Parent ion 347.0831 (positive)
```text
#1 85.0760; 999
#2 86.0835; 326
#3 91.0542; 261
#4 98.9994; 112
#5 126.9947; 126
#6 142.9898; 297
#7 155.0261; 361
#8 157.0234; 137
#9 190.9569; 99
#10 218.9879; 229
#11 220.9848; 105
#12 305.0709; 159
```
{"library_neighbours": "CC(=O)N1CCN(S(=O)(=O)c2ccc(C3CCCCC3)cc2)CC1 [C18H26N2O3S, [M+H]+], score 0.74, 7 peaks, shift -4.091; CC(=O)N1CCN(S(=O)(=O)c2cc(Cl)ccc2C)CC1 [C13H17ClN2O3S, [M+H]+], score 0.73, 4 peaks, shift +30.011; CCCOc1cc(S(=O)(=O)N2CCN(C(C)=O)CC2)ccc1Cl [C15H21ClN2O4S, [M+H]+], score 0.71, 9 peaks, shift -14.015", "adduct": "[M+H]+", "candidate_formulas": "C14H19ClN2O4S (+1.2 ppm), C10H20FN2O6PS (-1.6 ppm), C13H16FN2O6P (+8.2 ppm), C9H17ClF2N6O2S (-9.3 ppm); 114 CHNOPSFCl formulas within 10 ppm", "formula": "C14H19ClN2O4S", "fragments": "155.0261 C8H8ClO+; 86.0835 C4H10N2+; 85.0760 C4H9N2+", "groups": "amide; sulfonamide; benzene ring; piperazine; aryl chloride", "smiles": "CCOc1cc(S(=O)(=O)N2CCN(C(C)=O)CC2)ccc1Cl", "name": "1-[4-(4-chloro-3-ethoxybenzenesulfonyl)piperazin-1-yl]ethan-1-one", "instrument": "Bruker timsTOF Pro 2", "collision_energy": "40 eV", "ccs": "182.3"}
